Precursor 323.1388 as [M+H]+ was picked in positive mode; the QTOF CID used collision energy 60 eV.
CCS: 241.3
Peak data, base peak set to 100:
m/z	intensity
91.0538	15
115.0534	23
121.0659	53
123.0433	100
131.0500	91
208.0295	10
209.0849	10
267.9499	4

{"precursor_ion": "C16H20FN2O4+", "fragments": "209.0849 C11H12FNO2+; 123.0433 C7H7O2+; 115.0534 C9H7+; 91.0538 C7H7+", "formula": "C16H19FN2O4", "rdbe": "8", "groups": "amide; benzene ring; pyrrolidine", "smiles": "NC(=O)C1CC(F)CN1C(=O)CCc1ccc2c(c1)OCCO2", "name": "(2S,4R)-1-[3-(2,3-dihydro-1,4-benzodioxin-6-yl)propanoyl]-4-fluoropyrrolidine-2-carboxamide"}
